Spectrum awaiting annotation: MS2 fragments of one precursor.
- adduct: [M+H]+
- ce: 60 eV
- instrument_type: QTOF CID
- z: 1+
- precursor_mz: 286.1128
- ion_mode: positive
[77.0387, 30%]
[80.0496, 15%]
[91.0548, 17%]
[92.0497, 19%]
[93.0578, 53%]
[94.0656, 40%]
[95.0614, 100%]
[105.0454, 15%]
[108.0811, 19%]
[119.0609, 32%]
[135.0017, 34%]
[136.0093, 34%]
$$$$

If [M+H]+ is correct, the neutral compound is 286.1128 - 1.0073 = 285.1055 Da.
Candidates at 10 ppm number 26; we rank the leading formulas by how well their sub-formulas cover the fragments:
C14H15N5S +2.5 ppm, 100%
C13H20ClN3S -3.9 ppm, 100%
C11H13F2N5O2 +6.3 ppm, 100%
C10H15N5O5 -6.3 ppm, 100%
C11H19N5S2 -9.3 ppm, 100%
Both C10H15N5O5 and C14H15N5S rationalize the MS/MS pattern to the same extent, and the correct formula is C14H15N5S (+2.5 ppm, RDBE 10).
Proposed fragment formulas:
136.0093 C6H4N2S+, loss of C8H12N3
135.0017 C6H3N2S+, loss of C8H13N3
119.0609 C7H7N2+, loss of C7H9N3S
108.0811 C7H10N+, loss of C7H6N4S
105.0454 C6H5N2+, loss of C8H11N3S
95.0614 C5H7N2+, loss of C9H9N3S
94.0656 C6H8N+, loss of C8H8N4S
93.0578 C6H7N+, loss of C8H9N4S
92.0497 C6H6N+, loss of C8H10N4S
Match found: C14H15N5S / Cn1cc(C2CCCN2c2ncnc3sccc23)cn1
